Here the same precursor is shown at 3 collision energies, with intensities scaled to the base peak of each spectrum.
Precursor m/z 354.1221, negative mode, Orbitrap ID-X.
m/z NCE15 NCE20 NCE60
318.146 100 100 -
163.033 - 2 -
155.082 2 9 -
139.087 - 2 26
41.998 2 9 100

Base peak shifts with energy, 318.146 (C16H20N3O4-) first, then 41.998 (CNO-) at the top of the ramp.
- So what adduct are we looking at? [M+Cl]-
- Anyone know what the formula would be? C16H21N3O4
- Known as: N-[4-(3,4-dimethoxyphenyl)-1,2,5-oxadiazol-3-yl]-2-ethylbutanamide
- 2D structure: CCC(CC)C(=O)Nc1nonc1-c1ccc(OC)c(OC)c1
